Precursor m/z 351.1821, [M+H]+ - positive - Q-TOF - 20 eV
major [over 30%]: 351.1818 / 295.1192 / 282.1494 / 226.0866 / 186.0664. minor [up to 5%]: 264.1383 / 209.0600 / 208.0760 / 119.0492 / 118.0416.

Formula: C20H22N4O2
Smiles: CC(C)(C)c1ccc(O)c(NC(=O)c2cccc(Cn3cncn3)c2)c1
